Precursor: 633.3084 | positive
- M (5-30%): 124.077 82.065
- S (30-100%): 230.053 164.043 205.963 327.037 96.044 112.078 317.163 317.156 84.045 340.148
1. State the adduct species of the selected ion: [2M+H]+
2. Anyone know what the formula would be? C14H19F3N4O
3. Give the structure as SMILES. CC(C)(C)C1NC(=O)CCC1Nc1nccc(C(F)(F)F)n1
4. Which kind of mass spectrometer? Bruker timsTOF Pro 2
5. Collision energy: 60 eV
6. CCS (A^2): 239.6
